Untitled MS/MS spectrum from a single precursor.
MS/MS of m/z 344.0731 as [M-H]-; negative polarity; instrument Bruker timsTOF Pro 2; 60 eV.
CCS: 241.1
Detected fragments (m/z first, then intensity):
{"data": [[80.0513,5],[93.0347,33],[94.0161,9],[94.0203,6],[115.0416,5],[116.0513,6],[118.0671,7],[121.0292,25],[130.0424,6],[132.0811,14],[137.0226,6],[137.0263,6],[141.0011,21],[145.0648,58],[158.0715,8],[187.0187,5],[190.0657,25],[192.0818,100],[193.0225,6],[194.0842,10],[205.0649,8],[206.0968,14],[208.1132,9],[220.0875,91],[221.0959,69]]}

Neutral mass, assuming [M-H]-: 344.0731 + 1.0073 = 345.0804 Da.
Of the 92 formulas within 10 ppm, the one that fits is C16H15N3O4S (+5.9 ppm, RDBE 11).
Peak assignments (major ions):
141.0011 C6H5O2S-, loss of C10H9N3O2
121.0292 C7H5O2-, loss of C9H9N3O2S
116.0513 C8H6N-, loss of C8H8N2O4S
93.0347 C6H5O-, loss of C10H9N3O3S
Structure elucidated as Cn1nc2cc(NS(=O)(=O)c3ccc(C(=O)O)cc3)ccc2c1C; its formula is C16H15N3O4S.
